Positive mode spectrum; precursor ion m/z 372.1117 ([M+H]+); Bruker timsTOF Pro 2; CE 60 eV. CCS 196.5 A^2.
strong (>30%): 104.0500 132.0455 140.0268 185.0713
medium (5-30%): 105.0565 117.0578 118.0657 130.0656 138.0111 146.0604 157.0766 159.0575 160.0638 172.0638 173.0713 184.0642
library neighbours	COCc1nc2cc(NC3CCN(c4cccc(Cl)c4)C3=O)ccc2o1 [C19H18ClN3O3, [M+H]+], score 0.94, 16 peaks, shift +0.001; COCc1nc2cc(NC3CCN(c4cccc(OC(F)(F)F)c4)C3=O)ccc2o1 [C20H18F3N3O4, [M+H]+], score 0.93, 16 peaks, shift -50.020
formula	C19H18ClN3O3
rdbe	12
smiles	COCc1nc2cc(NC3CCN(c4ccc(Cl)cc4)C3=O)ccc2o1
